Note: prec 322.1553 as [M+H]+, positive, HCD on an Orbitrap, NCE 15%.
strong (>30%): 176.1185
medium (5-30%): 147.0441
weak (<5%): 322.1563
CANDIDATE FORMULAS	C19H19N3O2 (+0.9 ppm), C16H23ClF3N (+2.8 ppm), C11H23N5O4S (+3.0 ppm), C17H24NO3P (-4.2 ppm); 19 CHNOPSFCl formulas within 5 ppm
FORMULA	C19H19N3O2
PRECURSOR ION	C19H20N3O2+
FRAGMENTS	176.1185 C10H14N3+, 147.0441 C9H7O2+
RDBE	12
SMILES	O=C(C=CN1CC2CC1CN2c1ccccn1)c1ccccc1O
NAME	1-(2-hydroxyphenyl)-3-[5-(pyridin-2-yl)-2,5-diazabicyclo[2.2.1]heptan-2-yl]prop-2-en-1-one
